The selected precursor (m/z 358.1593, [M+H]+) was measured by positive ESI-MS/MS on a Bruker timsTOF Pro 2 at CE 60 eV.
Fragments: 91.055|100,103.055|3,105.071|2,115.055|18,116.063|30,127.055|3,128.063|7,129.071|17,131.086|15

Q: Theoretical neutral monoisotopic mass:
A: 357.1511
Q: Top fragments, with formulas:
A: 116.063 C9H8+, 115.055 C9H7+, 91.055 C7H7+
Q: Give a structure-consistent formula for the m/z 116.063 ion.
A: C9H8+
Q: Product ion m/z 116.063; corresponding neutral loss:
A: C10H16N3O2S
Q: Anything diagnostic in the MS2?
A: 91.055 = benzyl/tropylium
Q: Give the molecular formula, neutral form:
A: C19H23N3O2S
Q: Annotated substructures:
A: tertiary amine, sulfonamide, benzene ring, pyridine, piperazine
Q: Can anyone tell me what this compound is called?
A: 1-[(2-cyclopropylphenyl)methyl]-4-(pyridine-3-sulfonyl)piperazine
Q: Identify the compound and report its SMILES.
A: O=S(=O)(c1cccnc1)N1CCN(Cc2ccccc2C2CC2)CC1
